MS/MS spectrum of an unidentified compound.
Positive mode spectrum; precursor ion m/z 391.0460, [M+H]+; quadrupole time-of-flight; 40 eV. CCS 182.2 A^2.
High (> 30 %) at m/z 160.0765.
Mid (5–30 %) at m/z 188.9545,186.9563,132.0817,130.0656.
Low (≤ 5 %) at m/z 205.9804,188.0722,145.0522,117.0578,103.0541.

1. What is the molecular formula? C18H16BrFN2O2
2. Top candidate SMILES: COc1cccc2[nH]cc(CC(=O)NCc3cc(Br)ccc3F)c12
